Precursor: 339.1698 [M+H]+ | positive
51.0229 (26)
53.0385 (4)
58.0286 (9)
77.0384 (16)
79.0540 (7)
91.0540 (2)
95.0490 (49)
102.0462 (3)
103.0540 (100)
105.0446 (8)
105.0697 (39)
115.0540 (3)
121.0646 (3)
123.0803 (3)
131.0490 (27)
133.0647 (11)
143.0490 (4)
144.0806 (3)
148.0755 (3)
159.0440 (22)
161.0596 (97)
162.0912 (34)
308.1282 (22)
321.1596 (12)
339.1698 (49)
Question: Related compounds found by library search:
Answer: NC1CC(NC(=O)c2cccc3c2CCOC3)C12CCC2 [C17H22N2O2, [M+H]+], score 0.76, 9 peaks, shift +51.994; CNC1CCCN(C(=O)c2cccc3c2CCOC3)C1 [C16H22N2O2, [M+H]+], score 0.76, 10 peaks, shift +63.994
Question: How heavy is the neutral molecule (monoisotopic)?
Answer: 338.1630
Question: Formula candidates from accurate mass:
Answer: C12H26N4O5S (+0.4 ppm), C20H22N2O3 (-1.5 ppm), C13H22N8OS (-3.6 ppm), C20H25ClF2 (+3.7 ppm); 24 CHNOPSFCl formulas within 5 ppm
Question: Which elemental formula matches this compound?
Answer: C20H22N2O3
Question: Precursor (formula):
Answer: C20H23N2O3+
Question: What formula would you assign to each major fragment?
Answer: 161.0596 C10H9O2+, 105.0697 C8H9+, 103.0540 C8H7+
Question: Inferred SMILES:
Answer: CNC(=O)c1cccc(CCNC(=O)c2cccc3c2CCOC3)c1
Question: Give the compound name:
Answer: N-{2-[3-(methylcarbamoyl)phenyl]ethyl}-3,4-dihydro-1H-2-benzopyran-5-carboxamide
Question: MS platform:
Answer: Orbitrap ID-X, MSn scans merged into one pseudo-MS2
Question: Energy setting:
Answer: stepped or merged NCE 15/20/40/60
